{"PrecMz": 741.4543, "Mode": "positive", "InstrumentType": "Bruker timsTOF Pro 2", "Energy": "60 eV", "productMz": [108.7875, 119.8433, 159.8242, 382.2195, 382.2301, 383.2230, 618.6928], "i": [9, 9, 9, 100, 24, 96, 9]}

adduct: [2M+Na]+
formula: C19H29N5O2
